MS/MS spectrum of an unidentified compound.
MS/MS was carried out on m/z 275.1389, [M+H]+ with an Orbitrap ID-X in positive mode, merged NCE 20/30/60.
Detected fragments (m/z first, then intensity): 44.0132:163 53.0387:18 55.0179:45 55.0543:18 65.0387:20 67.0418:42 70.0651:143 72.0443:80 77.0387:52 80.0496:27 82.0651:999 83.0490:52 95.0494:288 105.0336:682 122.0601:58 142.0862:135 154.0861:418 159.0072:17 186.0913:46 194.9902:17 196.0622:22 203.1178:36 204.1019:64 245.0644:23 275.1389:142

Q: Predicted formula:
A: C15H18N2O3
Q: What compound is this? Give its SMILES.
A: CC1OC2(CCN(C(=O)c3ccccc3)CC2)NC1=O
